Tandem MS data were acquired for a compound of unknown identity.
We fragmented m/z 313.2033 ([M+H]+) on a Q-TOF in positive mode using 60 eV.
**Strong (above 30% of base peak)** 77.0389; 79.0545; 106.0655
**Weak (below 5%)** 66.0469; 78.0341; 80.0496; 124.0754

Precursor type [M+H]+; M(neutral) = 313.2033 - 1.0073 = 312.1960 Da.
formula_candidates=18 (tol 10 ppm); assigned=C18H24N4O; error=+3.2 ppm; rdbe=9
Interpreting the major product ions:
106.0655 C7H8N+, loss of C11H17N3O
77.0389 C6H5+, loss of C12H20N4O
The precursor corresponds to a C18H24N4O species with structure CCc1ccnc(C(=O)N2CCC(c3cnn(CC)c3)CC2)c1.
